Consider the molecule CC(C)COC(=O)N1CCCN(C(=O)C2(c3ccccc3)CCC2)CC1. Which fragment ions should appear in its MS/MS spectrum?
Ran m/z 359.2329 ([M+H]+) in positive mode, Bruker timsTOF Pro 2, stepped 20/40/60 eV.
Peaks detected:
[91.055, 30],[103.055, 30],[116.063, 5],[129.070, 5],[131.086, 100],[201.160, 6],[285.160, 4],[359.234, 15]
CCS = 181.5
